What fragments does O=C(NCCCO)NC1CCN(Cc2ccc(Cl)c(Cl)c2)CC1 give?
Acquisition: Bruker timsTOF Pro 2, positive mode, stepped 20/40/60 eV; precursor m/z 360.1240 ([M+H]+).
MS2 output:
123.0002[38], 158.9775[1000], 242.0505[194], 259.0766[91], 285.0562[469], 360.1239[379]
CCS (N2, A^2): 185.3
